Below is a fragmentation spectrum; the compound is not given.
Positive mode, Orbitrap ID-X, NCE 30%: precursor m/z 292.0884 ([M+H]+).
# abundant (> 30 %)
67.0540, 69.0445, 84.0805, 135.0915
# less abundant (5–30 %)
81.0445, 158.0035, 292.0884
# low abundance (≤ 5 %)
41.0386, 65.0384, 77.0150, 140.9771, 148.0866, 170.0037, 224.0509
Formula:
C11H18ClN3O2S
Translate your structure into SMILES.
O=S(=O)(CCCCl)NC1CC(Cn2cccn2)C1
